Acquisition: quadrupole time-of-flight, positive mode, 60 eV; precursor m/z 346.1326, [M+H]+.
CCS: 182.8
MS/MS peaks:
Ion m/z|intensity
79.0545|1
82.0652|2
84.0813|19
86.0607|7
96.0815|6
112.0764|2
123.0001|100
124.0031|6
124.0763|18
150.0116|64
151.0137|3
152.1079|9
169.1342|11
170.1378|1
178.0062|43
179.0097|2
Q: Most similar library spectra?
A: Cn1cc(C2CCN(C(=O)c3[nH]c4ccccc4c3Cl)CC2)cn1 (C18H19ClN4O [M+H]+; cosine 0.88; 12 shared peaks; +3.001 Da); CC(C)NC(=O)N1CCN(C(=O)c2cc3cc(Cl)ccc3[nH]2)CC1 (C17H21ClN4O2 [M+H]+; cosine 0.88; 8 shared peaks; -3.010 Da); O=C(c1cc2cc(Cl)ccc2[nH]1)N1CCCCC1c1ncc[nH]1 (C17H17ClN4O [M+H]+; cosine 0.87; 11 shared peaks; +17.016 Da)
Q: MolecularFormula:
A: C18H20ClN3O2
Q: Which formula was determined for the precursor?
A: C18H21ClN3O2+
Q: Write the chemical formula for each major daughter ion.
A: 178.0062 C9H5ClNO+; 169.1342 C9H17N2O+; 152.1079 C9H14NO+; 150.0116 C8H5ClN+; 124.0763 C7H10NO+; 96.0815 C6H10N+; 86.0607 C4H8NO+; 84.0813 C5H10N+
Q: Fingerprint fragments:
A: 84.0813 = tetrahydropyridinium (piperidine type)
Q: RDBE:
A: 10
Q: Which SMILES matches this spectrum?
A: O=C(c1cc2ccc(Cl)cc2[nH]1)N1CCC(N2CCCC2=O)CC1
Q: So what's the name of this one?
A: 1-[1-(6-chloro-1H-indole-2-carbonyl)piperidin-4-yl]pyrrolidin-2-one
